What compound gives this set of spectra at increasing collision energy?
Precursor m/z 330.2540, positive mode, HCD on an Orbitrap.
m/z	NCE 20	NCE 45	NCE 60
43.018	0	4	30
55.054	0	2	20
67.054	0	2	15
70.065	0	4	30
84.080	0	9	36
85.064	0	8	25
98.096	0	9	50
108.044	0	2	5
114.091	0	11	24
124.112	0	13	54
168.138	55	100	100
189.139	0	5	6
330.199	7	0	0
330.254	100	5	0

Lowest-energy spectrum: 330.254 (C20H32N3O+) on top. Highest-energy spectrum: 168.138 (C10H18NO+) on top.
adduct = [M+H]+
fragments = 168.138 C10H18NO+; 124.112 C8H14N+; 114.091 C6H12NO+; 98.096 C6H12N+; 85.064 C5H9O+; 84.080 C5H10N+; 70.065 C4H8N+; 67.054 C5H7+
formula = C20H31N3O
smiles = c1ccc(N2CCN(C3CCN(CC4CCCO4)CC3)CC2)cc1
